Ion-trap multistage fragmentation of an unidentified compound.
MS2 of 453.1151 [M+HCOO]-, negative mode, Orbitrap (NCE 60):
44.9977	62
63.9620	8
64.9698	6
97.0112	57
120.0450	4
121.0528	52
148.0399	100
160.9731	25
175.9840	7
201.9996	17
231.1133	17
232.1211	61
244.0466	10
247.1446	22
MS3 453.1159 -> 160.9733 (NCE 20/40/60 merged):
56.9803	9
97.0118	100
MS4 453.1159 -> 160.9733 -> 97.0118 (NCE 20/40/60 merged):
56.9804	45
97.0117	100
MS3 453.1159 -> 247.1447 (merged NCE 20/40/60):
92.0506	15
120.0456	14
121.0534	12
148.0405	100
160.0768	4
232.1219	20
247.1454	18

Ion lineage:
C20H25N2O6S2- -(C15H20N2O4)-> C5H5O2S2- -(O2S)-> C5H5S-
C20H25N2O6S2- -(C6H6O4S2)-> C14H19N2O2-
Q: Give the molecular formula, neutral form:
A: C19H24N2O4S2
Q: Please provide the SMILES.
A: COc1ccc(NC(=O)C2CCCN(S(=O)(=O)c3ccc(C)s3)C2)cc1C
